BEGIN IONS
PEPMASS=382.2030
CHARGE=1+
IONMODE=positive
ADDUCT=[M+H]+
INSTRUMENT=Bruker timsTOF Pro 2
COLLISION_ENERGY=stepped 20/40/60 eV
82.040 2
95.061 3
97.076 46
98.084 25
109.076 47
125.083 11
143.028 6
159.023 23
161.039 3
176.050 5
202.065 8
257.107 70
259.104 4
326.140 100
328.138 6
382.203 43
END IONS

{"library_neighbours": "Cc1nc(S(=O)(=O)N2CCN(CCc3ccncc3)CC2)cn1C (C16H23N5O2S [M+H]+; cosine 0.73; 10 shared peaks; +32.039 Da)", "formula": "C16H27N7O2S", "groups": "tertiary amine, sulfonamide, piperazine, imidazole", "smiles": "Cc1nc(S(=O)(=O)N2CCN(Cc3ncnn3C(C)(C)C)CC2)cn1C"}
